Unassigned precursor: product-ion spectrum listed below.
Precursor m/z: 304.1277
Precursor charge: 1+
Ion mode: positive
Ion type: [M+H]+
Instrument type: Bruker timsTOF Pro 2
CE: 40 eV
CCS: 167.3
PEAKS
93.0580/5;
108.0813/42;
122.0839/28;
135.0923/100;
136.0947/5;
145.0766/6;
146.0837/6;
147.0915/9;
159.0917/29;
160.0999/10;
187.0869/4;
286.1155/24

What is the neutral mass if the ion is [M+H]+? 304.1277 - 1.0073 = 303.1204 Da.
Mass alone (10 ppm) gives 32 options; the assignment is C13H16F3N3O2, error +3.2 ppm, RDBE 6.
Identify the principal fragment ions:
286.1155 C13H15F3N3O+, loss of water (H2O)
160.0999 C10H12N2+, loss of C3H5F3NO2
159.0917 C10H11N2+, loss of C3H6F3NO2
147.0915 C9H11N2+, loss of C4H6F3NO2
145.0766 C9H9N2+, loss of C4H8F3NO2
122.0839 C7H10N2+, loss of C6H7F3NO2
108.0813 C7H10N+, loss of C6H7F3N2O2
Result: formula C13H16F3N3O2, SMILES CC(=O)Nc1ccc(C)cc1NCC(=O)NCC(F)(F)F
